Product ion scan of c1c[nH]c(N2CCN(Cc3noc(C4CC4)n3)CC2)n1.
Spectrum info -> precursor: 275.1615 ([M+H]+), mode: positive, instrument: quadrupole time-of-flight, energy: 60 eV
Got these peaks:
67.042:19 69.045:17 80.049:42 81.045:7 82.039:7 82.052:5 82.065:34 83.048:5 83.060:11 84.056:100 93.044:5 94.040:5 96.056:47 108.056:32 110.072:92 122.072:6
CCS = 164.6
